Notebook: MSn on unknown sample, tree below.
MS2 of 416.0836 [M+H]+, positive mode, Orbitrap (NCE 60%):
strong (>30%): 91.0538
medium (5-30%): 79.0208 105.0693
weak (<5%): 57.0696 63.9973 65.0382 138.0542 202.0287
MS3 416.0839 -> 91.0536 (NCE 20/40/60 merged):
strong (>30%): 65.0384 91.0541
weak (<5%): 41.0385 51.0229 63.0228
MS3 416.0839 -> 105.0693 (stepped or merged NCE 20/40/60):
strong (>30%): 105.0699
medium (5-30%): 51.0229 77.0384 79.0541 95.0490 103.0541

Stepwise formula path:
C20H19ClN3O3S+ -(C13H12ClN3O3S)-> C7H7+
formula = C20H18ClN3O3S
smiles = COc1ccc(NC(=O)c2nc(SCc3ccccc3)ncc2Cl)c(OC)c1
